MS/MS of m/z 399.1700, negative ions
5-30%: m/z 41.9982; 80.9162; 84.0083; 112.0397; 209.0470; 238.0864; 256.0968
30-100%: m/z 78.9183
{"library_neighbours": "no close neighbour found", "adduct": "[M-H]-", "formula": "C25H24N2O3", "fragments": "238.0864 C15H12NO2-, 209.0470 C13H7NO2-, 41.9982 CNO-", "groups": "amide, lactam, benzene ring", "smiles": "CCN1C(=O)c2ccccc2Oc2ccc(C(=O)NCC(C)c3ccccc3)cc21", "name": "10-ETHYL-11-OXO-N-(2-PHENYLPROPYL)-10,11-DIHYDRODIBENZO[B,F][1,4]OXAZEPINE-8-CARBOXAMIDE", "instrument": "Orbitrap ID-X", "collision_energy": "NCE 45"}
